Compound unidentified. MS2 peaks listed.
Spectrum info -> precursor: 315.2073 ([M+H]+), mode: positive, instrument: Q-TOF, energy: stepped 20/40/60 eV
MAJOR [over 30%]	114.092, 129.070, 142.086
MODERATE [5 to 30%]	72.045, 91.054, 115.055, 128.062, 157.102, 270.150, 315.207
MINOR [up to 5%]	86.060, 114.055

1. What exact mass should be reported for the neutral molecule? 314.1994
2. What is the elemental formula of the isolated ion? C19H27N2O2+
3. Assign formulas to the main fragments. 270.150 C17H20NO2+; 157.102 C12H13+; 142.086 C7H12NO2+; 129.070 C10H9+; 115.055 C9H7+; 114.092 C6H12NO+; 91.054 C7H7+; 72.045 C3H6NO+
4. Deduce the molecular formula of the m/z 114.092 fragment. C6H12NO+
5. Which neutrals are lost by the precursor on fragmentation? C2H7N (dimethylamine or ethylamine) to 270.150
6. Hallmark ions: 91.054 = benzyl/tropylium
7. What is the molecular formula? C19H26N2O2
8. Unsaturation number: 8
9. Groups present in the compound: amide; benzene ring
10. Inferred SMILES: CCNC(=O)CCCC(=O)N1CC2(CCC2)C1c1ccccc1
